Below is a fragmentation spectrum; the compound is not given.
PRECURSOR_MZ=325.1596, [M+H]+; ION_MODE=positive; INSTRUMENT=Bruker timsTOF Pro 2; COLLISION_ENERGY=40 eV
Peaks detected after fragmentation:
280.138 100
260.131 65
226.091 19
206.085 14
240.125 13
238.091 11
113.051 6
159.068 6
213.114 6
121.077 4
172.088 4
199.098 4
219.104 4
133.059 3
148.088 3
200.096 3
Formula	C14H18F2N6O
Smiles	Cc1cc(C(F)F)n(-c2cc(NC(C(N)=O)C(C)C)ncn2)n1
Name	2-({6-[5-(difluoromethyl)-3-methyl-1H-pyrazol-1-yl]pyrimidin-4-yl}amino)-3-methylbutanamide
